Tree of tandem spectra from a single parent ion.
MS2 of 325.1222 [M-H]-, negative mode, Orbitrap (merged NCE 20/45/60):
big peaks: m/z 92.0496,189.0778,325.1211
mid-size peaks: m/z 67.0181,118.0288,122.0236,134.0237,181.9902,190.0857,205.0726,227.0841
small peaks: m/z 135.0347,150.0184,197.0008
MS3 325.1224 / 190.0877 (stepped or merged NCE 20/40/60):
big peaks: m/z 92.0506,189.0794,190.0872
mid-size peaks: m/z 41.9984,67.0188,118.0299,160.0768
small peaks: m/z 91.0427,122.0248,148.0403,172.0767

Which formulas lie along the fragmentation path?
C15H21N2O4S-, minus C4H9NO2S gives C11H12NO2-
1. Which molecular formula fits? C15H22N2O4S
2. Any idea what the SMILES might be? CC(C)(C)NS(=O)(=O)c1ccc(NC(=O)C2CCCO2)cc1
